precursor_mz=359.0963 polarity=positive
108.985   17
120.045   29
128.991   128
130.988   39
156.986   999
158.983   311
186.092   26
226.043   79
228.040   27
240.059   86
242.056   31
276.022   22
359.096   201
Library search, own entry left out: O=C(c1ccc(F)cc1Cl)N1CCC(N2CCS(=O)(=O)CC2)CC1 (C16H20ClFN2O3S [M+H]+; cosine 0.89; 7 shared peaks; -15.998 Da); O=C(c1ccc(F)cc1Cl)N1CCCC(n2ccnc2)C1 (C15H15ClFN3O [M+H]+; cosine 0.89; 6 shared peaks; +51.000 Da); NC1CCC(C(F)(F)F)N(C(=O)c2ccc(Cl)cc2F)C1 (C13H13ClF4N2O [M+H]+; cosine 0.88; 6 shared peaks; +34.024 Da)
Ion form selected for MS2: [M+H]+
What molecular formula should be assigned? C19H16ClFN2O2
List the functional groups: amide; benzene ring; piperidine; aryl fluoride; aryl chloride
SMILES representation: O=C(c1ccc(Cl)cc1F)N1CCCCC1c1nc2ccccc2o1
MS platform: Bruker timsTOF Pro 2
Energy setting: stepped 20/40/60 eV
CCS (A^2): 181.8
